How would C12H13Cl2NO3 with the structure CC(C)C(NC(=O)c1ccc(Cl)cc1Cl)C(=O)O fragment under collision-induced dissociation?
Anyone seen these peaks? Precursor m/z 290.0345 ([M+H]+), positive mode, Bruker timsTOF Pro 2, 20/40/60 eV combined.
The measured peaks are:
72.0808;2 = C4H10N+, 74.0151;3 = C6H2+, 108.9843;23 = C6H2Cl+, 144.9613;38 = C6H3Cl2+, 172.9568;100 = C7H3Cl2O+, 244.0297;18 = C11H12Cl2NO+
Ion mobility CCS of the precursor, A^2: 158.5
